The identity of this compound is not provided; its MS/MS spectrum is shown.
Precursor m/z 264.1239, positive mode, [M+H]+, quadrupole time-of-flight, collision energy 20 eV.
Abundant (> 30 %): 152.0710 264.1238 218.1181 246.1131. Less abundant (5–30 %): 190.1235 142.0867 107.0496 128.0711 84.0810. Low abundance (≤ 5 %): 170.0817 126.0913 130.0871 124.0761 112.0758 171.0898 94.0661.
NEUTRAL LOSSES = H2O (water) to 246.1131, CH2O2 (formic acid (or H2O + CO)) to 218.1181
FORMULA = C14H17NO4
SMILES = O=C(O)C1CCCN(C(=O)COc2ccccc2)C1
